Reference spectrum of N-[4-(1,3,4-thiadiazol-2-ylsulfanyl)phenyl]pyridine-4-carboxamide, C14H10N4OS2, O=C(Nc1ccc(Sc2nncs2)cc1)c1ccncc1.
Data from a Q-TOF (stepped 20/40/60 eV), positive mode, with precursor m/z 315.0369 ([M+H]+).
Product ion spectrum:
{"mz": [315.037, 297.027, 256.055, 229.043, 198.079, 197.071, 170.084, 106.029, 79.042, 78.034],
 "h": [100, 3, 30, 13, 7, 3, 2, 68, 35, 36]}
